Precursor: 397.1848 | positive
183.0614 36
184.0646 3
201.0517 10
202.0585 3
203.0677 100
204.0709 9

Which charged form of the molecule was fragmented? [M+H]+. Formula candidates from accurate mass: C19H23F3N4O2 (+0.5 ppm), C22H22F2N4O (+3.4 ppm), C11H25ClN10O4 (+6.7 ppm); 101 CHNOPSFCl formulas within 10 ppm. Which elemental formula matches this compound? C22H22F2N4O. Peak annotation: 203.0677 C13H9F2+, 201.0517 C13H7F2+. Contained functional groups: tertiary amine; benzene ring; piperazine; aryl fluoride. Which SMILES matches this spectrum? Fc1ccc(C(c2ccc(F)cc2)N2CCN(c3nnc(C4CC4)o3)CC2)cc1. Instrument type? Bruker timsTOF Pro 2. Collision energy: 20/40/60 eV combined. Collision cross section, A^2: 203.3.
